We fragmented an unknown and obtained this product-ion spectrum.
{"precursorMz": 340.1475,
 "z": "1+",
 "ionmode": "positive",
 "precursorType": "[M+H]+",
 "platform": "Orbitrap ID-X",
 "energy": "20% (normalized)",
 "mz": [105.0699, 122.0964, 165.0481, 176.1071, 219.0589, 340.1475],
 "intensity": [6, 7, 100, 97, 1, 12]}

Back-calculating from [M+H]+, 340.1475 - 1.0073 yields a neutral mass of 339.1402 Da.
Of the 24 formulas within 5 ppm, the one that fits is C19H21N3OS (-0.9 ppm, RDBE 11).
The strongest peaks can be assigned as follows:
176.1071 C11H14NO+, loss of C8H8N2S
165.0481 C8H9N2S+, loss of C11H13NO
122.0964 C8H12N+, loss of C11H10N2OS
105.0699 C8H9+, loss of C11H13N3OS
Structural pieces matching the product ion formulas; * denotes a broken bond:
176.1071 *CCC(=O)NCCc1ccccc1
165.0481 *Sc1nc(C)cc(C)c1C#N
122.0964 *NCCc1ccccc1
105.0699 *CCc1ccccc1
Conclusion: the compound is c1cccc(CCNC(=O)CCSc2nc(C)cc(C)c2C#N)c1, formula C19H21N3OS.
